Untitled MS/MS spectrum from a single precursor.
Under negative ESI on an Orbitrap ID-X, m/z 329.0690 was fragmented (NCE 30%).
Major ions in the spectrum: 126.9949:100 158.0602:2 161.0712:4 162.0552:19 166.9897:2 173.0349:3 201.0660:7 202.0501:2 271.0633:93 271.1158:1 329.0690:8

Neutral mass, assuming [M-H]-: 329.0690 + 1.0073 = 330.0763 Da.
Of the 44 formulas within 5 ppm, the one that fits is C17H15ClN2O3 (-2.6 ppm, RDBE 11).
Interpretation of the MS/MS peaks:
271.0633 C15H12ClN2O-, loss of C2H2O2
201.0660 C11H9N2O2-, loss of C6H5ClO
162.0552 C9H8NO2-, loss of C8H6ClNO
161.0712 C9H9N2O-, loss of C8H5ClO2
126.9949 C6H4ClO-, loss of C11H10N2O2
The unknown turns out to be 2-(4-chlorophenoxy)-N-(2-oxo-1,2,3,4-tetrahydroquinolin-6-yl)acetamide; its formula is C17H15ClN2O3 and its SMILES is O=C(COc1ccc(Cl)cc1)Nc1ccc2c(c1)CCC(=O)N2.
